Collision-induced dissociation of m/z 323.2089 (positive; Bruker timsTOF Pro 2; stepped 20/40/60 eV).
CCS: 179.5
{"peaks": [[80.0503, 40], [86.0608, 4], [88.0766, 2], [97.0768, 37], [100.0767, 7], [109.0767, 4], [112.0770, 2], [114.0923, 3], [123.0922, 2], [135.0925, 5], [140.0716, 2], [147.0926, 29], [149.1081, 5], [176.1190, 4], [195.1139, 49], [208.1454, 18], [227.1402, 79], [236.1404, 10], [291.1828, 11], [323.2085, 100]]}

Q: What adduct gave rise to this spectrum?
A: [M+H]+
Q: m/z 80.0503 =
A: C5H6N+
Q: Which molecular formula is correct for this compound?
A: C16H26N4O3
Q: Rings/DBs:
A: 6
Q: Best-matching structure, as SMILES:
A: COC1CC(c2nc(C)c(C)[nH]2)N(CC(=O)N2CCOCC2)C1
